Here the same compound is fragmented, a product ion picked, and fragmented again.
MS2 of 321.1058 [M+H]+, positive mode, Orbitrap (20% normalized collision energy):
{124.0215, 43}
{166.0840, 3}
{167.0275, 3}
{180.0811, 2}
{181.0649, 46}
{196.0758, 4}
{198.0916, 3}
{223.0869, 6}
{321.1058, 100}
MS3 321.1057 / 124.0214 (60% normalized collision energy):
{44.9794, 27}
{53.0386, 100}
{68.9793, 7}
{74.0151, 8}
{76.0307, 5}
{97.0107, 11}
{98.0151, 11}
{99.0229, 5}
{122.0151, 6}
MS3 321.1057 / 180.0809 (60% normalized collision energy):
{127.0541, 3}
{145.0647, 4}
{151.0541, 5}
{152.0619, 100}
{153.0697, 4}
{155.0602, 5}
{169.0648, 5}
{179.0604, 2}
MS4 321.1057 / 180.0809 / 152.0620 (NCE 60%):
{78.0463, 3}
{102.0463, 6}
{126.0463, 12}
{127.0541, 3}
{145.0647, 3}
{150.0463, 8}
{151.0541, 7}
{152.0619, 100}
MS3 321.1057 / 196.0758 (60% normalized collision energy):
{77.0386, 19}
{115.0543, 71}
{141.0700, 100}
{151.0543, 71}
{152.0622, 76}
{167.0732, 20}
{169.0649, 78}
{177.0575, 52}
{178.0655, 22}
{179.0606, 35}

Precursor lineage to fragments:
C19H17N2OS+, minus C13H11NO gives C6H6NS+
C19H17N2OS+, minus C6H7NOS gives C13H10N+, minus CH2N gives C12H8+
C19H17N2OS+, minus C6H7NS gives C13H10NO+
Which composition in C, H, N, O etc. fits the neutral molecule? C19H16N2OS
Any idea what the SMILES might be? c1cc(C=NNC(=O)c2ccc(-c3ccccc3)cc2)sc1C
